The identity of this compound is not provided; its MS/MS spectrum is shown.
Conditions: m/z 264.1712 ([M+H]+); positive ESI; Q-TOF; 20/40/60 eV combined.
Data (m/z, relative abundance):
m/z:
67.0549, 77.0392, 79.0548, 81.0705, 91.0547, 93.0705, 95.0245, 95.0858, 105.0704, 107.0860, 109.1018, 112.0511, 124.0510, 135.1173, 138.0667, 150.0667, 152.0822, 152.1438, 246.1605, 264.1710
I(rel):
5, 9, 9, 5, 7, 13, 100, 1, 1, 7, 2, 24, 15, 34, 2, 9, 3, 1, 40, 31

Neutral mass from [M+H]+: 264.1712 - 1.0073 = 263.1639 Da.
10 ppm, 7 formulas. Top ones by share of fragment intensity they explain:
C14H21N3O2 +2.1 ppm, 100%
C11H22FN3O3 -2.3 ppm, 19%
C9H22ClN7 +5.3 ppm, 49%
C7H18FN9O +7.9 ppm, 48%
m/z 246.1605 -> C14H20N3O+ (from C14H21N3O2); no match within C9H22ClN7.
Given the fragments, C14H21N3O2 is the most plausible formula (+2.1 ppm; RDBE 6).
Fragments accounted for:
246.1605 C14H20N3O+, loss of water (H2O)
150.0667 C7H8N3O+, loss of C7H14O
135.1173 C10H15+, loss of C4H7N3O2
124.0510 C5H6N3O+, loss of C9H16O
112.0511 C4H6N3O+, loss of C10H16O
95.0245 C4H3N2O+, loss of C10H19NO
93.0705 C7H9+, loss of C7H13N3O2
Q: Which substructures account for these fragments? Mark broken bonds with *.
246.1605 *C(CCC1(*)CCCCC1)CNC(=O)c1cc[nH]n1
150.0667 *CC(*)CNC(=O)c1cc[nH]n1
124.0510 *CNC(=O)c1cc[nH]n1
112.0511 *NC(=O)c1cc[nH]n1
Everything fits O=C(NCC1CCC2(CCCCC2)O1)c1cc[nH]n1, a C14H21N3O2 molecule.
